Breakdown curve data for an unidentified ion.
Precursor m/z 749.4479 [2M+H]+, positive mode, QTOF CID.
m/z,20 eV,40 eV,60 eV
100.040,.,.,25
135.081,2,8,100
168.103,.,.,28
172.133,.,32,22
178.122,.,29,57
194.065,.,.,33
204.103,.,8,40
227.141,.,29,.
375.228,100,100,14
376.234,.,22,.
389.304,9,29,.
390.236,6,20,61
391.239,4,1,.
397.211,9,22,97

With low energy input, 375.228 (C21H31N2O4+) is the prominent product ion; with high energy input, 135.081 (C9H11O+) is.
Note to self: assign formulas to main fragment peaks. 375.228 C21H31N2O4+; 204.103 C12H14NO2+; 172.133 C9H18NO2+; 168.103 C9H14NO2+; 135.081 C9H11O+; 100.040 C4H6NO2+. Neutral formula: C21H30N2O4. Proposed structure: CCOc1ccc(C2CC2NC(=O)N2CCOC3(CCOCC3)CC2)cc1.
